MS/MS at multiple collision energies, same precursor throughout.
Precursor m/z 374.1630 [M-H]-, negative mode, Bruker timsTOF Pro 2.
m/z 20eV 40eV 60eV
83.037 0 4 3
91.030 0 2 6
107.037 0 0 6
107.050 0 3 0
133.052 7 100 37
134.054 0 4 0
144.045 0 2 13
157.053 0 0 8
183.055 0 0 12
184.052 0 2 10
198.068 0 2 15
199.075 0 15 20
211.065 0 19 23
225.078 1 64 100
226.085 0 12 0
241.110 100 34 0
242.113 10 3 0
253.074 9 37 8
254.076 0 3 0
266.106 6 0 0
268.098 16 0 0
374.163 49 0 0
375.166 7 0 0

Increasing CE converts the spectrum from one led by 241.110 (C13H13N4O-) to one led by 225.078 (C12H9N4O-).
Assigned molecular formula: C21H21N5O2. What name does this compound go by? 7-(4-methoxyphenyl)-5-methyl-N-(2-methylphenyl)-4H,7H-[1,2,4]triazolo[1,5-a]pyrimidine-6-carboxamide. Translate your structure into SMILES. COc1ccc(C2C(C(=O)Nc3ccccc3C)=C(C)Nc3ncnn32)cc1.
